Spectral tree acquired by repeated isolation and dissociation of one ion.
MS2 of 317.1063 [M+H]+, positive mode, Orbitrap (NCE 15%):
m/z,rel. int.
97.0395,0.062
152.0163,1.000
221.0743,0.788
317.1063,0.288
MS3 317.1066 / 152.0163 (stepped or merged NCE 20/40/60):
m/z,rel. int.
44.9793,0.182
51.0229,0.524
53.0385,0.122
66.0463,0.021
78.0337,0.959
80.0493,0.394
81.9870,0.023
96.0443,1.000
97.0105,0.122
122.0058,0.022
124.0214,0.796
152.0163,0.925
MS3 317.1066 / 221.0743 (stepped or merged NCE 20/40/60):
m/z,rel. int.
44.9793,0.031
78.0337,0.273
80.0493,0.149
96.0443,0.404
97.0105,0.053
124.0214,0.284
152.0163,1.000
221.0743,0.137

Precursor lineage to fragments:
C15H17N4O2S+, minus C8H11N3O gives C7H6NOS+
C15H17N4O2S+, minus C4H4N2O gives C11H13N2OS+
{"formula": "C15H16N4O2S", "smiles": "c1ccc(C(=O)N2CCC(Oc3ncccn3)C2)c(SC)n1"}
